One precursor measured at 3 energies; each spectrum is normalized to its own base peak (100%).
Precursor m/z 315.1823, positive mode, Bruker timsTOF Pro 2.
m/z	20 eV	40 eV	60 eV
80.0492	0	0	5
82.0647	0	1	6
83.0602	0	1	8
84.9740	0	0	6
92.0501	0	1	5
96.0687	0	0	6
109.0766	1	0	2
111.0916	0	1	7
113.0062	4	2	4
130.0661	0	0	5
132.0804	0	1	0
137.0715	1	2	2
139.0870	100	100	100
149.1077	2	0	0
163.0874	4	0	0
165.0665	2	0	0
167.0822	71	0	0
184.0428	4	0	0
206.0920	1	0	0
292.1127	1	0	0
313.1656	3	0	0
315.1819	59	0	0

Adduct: [M+H]+
Formula: C17H22N4O2
Smiles: O=C1N(CC(=O)N2CCCC2c2cccnc2)CCN1C1CC1
Name: 1-cyclopropyl-3-{2-oxo-2-[2-(pyridin-3-yl)pyrrolidin-1-yl]ethyl}imidazolidin-2-one
